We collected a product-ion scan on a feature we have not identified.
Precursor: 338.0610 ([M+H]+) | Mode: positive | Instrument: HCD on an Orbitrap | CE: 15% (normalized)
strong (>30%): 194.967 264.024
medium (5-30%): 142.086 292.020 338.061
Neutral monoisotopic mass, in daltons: 337.0539
Best-matching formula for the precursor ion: C16H17ClNO3S+
Major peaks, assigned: 292.020 C14H11ClNO2S+, 264.024 C13H11ClNOS+, 194.967 C9H4ClOS+
Assignment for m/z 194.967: C9H4ClOS+
Loss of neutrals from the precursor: C2H6O (ethanol) to 292.020
Elemental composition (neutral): C16H16ClNO3S
Q: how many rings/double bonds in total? 9
Does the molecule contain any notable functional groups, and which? ester, amide, benzene ring, pyrrolidine, thiophene, aryl chloride
What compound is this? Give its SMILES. CCOC(=O)C1CCCN1C(=O)c1sc2ccccc2c1Cl
